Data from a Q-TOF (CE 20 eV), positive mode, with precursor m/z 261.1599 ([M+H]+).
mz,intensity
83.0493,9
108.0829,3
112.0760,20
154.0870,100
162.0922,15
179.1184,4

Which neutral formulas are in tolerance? C15H20N2O2 (+0.6 ppm), C14H25ClO2 (-6.5 ppm), C8H17FN8O (+6.5 ppm); 9 CHNOPSFCl formulas within 10 ppm. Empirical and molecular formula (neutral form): C15H20N2O2. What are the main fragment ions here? 179.1184 C10H15N2O+, 162.0922 C10H12NO+, 154.0870 C8H12NO2+, 112.0760 C6H10NO+, 83.0493 C5H7O+. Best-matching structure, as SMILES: CN(C(=O)CCNC(=O)C1CCC1)c1ccccc1.
